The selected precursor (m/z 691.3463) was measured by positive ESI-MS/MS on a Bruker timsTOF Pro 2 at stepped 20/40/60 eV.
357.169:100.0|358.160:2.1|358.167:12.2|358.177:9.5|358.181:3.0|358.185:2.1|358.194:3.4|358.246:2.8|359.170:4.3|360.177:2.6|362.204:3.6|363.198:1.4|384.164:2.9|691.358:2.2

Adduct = [2M+Na]+
Formula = C20H22N4O
Precursor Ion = C40H44N8NaO2+
Fragments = 357.169 C20H22N4NaO+
